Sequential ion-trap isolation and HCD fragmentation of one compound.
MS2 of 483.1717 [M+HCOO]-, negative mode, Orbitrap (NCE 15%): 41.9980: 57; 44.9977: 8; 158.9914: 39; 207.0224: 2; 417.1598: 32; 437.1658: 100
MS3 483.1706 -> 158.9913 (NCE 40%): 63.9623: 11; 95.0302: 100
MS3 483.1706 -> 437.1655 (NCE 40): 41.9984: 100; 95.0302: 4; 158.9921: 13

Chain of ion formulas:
C21H28FN4O6S- -(CH2O2)-> C20H26FN4O4S-
FORMULA	C20H27FN4O4S
SMILES	CC1CCCN(CCCNC(=O)c2nc(CCS(=O)(=O)c3ccc(F)cc3)no2)C1
NAME	3-[2-(4-FLUOROBENZENESULFONYL)ETHYL]-N-[3-(3-METHYLPIPERIDIN-1-YL)PROPYL]-1,2,4-OXADIAZOLE-5-CARBOXAMIDE
